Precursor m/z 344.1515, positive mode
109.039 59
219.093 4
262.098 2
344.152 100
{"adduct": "[M+H]+", "formula": "C17H18FN5O2", "precursor_ion": "C17H19FN5O2+", "smiles": "Cn1cc(C(=O)NC2CCN(c3nc4c(F)cccc4o3)CC2)cn1", "instrument": "Orbitrap ID-X", "collision_energy": "NCE 15"}
